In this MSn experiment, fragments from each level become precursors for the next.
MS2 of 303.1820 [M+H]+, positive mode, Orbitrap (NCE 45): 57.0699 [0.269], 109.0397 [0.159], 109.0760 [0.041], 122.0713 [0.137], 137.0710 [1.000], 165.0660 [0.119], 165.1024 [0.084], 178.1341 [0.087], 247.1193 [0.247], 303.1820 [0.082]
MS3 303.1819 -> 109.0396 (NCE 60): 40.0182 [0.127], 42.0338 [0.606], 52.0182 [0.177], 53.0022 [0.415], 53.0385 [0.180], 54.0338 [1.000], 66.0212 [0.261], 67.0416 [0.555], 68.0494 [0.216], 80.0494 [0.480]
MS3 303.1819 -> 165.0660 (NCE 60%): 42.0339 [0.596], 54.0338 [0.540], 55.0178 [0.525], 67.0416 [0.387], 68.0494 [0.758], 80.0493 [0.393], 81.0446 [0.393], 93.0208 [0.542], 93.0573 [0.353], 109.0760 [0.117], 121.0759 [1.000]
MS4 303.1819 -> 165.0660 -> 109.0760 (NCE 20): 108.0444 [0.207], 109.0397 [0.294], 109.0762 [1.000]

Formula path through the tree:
C16H23N4O2+ -(C11H18N2O)-> C5H5N2O+
C16H23N4O2+ -(C8H14N2)-> C8H9N2O2+ -(C2O2)-> C6H9N2+
Question: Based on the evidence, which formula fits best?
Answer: C16H22N4O2
Question: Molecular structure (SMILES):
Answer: COc1ccc(N(C)C(=O)c2cc(C(C)(C)C)nn2C)cn1
